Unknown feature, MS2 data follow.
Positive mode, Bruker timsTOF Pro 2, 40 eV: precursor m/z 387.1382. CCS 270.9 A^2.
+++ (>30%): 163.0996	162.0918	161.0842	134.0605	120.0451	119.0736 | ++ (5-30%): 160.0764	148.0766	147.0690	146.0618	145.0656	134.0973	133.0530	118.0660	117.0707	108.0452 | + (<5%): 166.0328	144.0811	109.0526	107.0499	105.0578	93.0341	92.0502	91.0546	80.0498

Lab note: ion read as [M+H]+, so M = 387.1382 - 1.0073 = 386.1309 Da.
140 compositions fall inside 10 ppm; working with C20H22N2O4S (+2.3 ppm; RDBE 11).
MS2 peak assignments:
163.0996 C10H13NO+, loss of C10H10NO3S
162.0918 C10H12NO+, loss of C10H11NO3S
161.0842 C10H11NO+, loss of C10H12NO3S
134.0605 C8H8NO+, loss of C12H15NO3S
120.0451 C7H6NO+, loss of C13H17NO3S
119.0736 C8H9N+, loss of C12H14NO4S
118.0660 C8H8N+, loss of C12H15NO4S
Pieces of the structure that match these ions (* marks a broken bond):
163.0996 *N1CC(CC)Oc2ccccc21
162.0918 *N1CC(CC)Oc2ccccc21
134.0605 *C1CN(*)c2ccccc2O1
119.0736 *c1ccc2c(c1)CCN2*
The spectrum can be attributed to 1-{5-[(2-ethyl-3,4-dihydro-2H-1,4-benzoxazin-4-yl)sulfonyl]-2,3-dihydro-1H-indol-1-yl}ethan-1-one, C20H22N2O4S, CCC1CN(S(=O)(=O)c2ccc3c(c2)CCN3C(C)=O)c2ccccc2O1.
